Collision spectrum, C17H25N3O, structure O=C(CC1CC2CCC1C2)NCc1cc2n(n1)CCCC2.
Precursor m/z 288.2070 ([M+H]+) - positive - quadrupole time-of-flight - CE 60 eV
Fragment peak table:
Major (> 30 %): 135.092 [C8H11N2+]. Moderate (5–30 %): 77.039; 79.055 [C6H7+]; 91.055 [C7H7+]. Minor (≤ 5 %): 67.055 [C5H7+]; 95.086 [C7H11+]; 107.061 [C6H7N2+]; 109.101 [C8H13+].
Collision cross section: 176.8
